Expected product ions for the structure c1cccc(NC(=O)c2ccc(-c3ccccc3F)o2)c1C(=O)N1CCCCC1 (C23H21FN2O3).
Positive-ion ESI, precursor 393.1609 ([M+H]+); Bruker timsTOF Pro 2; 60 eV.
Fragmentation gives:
| m/z | rel. int. | ion |
|---|---|---|
| 189.0355 | 40 | C11H6FO2+ |
| 146.0243 | 100 |  |
| 133.0454 | 59 | C9H6F+ |
| 123.0254 | 2 |  |
| 118.0298 | 5 |  |
| 90.0344 | 41 | C6H4N+ |
| 86.0967 | 41 | C5H12N+ |
